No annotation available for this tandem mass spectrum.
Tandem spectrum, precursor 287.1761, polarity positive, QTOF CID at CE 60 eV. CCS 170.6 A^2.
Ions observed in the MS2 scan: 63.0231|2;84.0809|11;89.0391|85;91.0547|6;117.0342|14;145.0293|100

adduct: [M+H]+
neutral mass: 286.1681
precursor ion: C17H23N2O2+
fragments: 145.0293 C9H5O2+, 117.0342 C8H5O+, 89.0391 C7H5+
diagnostic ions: 84.0809 = tetrahydropyridinium (piperidine type)
formula: C17H22N2O2
rdbe: 8
groups: amide; secondary amine; benzene ring; piperidine; furan
smiles: CCCN(C(=O)c1coc2ccccc12)C1CCNCC1
